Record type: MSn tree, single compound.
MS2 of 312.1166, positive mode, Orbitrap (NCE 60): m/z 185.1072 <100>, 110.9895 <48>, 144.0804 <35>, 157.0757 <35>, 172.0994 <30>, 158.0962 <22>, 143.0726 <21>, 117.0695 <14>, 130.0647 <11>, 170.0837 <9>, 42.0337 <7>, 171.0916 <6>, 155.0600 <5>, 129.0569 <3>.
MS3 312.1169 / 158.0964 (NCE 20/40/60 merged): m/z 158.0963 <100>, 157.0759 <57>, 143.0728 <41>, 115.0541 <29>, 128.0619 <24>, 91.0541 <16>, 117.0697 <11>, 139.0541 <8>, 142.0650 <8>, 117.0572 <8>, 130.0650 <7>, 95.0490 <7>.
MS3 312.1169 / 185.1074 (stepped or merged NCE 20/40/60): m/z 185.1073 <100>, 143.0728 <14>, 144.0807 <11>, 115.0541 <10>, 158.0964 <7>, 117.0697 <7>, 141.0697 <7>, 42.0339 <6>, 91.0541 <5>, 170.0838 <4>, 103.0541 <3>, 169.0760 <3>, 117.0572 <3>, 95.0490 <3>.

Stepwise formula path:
C17H18N3OS+, minus C5H5NOS gives C12H13N2+
adduct	[M+H]+
formula	C17H17N3OS
smiles	Cn1nccc1-c1ccc(CCNC(=O)c2ccsc2)cc1
